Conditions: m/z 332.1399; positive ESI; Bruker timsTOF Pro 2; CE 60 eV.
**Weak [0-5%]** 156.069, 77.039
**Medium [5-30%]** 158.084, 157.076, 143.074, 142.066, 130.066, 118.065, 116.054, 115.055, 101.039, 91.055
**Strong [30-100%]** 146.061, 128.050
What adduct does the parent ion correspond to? [M+H]+. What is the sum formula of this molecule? C20H17N3O2. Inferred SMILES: O=C1CC(C(=O)NCc2ccnc3ccccc23)c2ccccc2N1. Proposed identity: 2-oxo-N-[(quinolin-4-yl)methyl]-1,2,3,4-tetrahydroquinoline-4-carboxamide.
